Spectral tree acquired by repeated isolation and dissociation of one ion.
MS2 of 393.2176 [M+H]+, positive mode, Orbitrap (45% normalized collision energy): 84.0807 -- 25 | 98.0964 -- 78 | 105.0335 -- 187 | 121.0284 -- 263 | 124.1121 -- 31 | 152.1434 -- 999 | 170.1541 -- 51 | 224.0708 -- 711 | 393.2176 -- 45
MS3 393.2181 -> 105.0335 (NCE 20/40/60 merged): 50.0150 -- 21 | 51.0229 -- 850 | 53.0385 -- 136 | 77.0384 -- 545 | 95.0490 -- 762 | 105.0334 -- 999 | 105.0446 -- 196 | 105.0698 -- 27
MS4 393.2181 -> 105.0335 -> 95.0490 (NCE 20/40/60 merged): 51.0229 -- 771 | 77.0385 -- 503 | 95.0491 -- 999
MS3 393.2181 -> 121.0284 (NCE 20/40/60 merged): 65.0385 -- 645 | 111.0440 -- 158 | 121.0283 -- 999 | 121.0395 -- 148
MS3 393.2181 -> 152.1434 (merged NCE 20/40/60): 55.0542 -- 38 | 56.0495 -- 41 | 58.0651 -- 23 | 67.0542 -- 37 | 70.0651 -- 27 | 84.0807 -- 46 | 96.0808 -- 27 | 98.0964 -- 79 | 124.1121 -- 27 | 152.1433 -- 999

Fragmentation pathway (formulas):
C24H29N2O3+ -(C17H24N2O2)-> C7H5O+
C24H29N2O3+ -(C17H24N2O)-> C7H5O2+
C24H29N2O3+ -(C14H11NO3)-> C10H18N+
So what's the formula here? C24H28N2O3. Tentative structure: O=C(Nc1ccc(C(=O)OCC2CCCN3CCCCC23)cc1)c1ccccc1.
